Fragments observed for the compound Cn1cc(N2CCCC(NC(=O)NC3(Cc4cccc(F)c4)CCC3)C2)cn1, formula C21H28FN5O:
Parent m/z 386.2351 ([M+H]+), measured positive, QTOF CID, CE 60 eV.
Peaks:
| m/z | rel. int. |
|---|---|
| 164.119 | 100 |
| 108.056 | 52 |
| 136.087 | 38 |
| 109.045 | 20 |
| 95.061 | 11 |
| 122.072 | 9 |
| 123.080 | 6 |
| 110.072 | 5 |
| 96.059 | 4 |
| 162.103 | 4 |
| 149.096 | 4 |
| 82.066 | 2 |
